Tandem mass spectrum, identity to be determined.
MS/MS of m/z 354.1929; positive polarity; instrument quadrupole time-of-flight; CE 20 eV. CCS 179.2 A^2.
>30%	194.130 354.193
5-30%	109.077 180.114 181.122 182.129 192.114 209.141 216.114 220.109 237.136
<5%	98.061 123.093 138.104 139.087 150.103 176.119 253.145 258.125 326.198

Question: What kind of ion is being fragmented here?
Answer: [M+H]+
Question: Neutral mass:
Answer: 353.1852
Question: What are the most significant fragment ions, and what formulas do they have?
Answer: 216.114 C12H14N3O+; 194.130 C10H16N3O+; 192.114 C10H14N3O+; 182.129 C9H16N3O+; 180.114 C9H14N3O+; 139.087 C7H11N2O+; 109.077 C6H9N2+
Question: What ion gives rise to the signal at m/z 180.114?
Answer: C9H14N3O+
Question: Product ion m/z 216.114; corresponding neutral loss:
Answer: C7H10N2O
Question: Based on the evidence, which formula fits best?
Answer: C19H23N5O2
Question: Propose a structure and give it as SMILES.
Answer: N1(Cc2nc(Cc3ccccc3)no2)CCOC(c2cnn(CC)c2)C1
